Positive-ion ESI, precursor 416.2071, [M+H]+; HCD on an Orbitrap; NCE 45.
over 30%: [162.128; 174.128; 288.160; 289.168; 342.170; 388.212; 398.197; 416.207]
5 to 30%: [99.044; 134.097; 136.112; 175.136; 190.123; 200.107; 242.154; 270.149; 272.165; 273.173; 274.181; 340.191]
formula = C23H29NO6
np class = Alkaloids; Ornithine alkaloids; Stemona alkaloids
smiles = C1CCCN2C(C3CC(C)C(=O)O3)CCC23C1=C(C)C(=O)C31OC(=O)C(C)=C1OC
name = Protostemotinine
